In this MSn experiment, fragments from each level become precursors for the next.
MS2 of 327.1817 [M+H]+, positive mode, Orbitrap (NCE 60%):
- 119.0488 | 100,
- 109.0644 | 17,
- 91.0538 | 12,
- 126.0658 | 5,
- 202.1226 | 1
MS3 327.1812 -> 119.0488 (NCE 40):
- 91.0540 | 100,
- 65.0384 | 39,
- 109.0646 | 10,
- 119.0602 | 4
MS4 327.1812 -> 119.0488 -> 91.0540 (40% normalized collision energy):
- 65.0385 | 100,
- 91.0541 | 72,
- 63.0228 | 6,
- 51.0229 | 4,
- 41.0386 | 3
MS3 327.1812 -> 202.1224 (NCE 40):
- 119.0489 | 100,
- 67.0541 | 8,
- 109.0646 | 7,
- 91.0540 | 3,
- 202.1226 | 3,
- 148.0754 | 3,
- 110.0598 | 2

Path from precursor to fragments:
C18H23N4O2+ -(C10H16N4O)-> C8H7O+ -(CO)-> C7H7+
C18H23N4O2+ -(C5H7N3O)-> C13H16NO+
- Top-ranked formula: C18H22N4O2
- Please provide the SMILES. Cc1cccc(C(=O)N2CCC(Nc3cc(OC)ncn3)CC2)c1
